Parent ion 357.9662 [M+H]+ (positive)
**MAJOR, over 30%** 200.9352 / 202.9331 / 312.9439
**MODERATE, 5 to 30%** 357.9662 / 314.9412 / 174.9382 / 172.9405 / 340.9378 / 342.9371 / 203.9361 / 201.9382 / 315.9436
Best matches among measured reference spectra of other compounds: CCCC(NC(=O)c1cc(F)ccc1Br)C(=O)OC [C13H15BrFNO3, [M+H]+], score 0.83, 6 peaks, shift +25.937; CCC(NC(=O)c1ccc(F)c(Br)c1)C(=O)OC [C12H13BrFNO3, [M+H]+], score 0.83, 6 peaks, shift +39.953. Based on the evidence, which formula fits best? C12H9BrFN3O2S. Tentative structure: NC(=O)Cc1csc(NC(=O)c2cc(Br)ccc2F)n1. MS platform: Bruker timsTOF Pro 2. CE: 20/40/60 eV combined. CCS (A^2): 169.7.
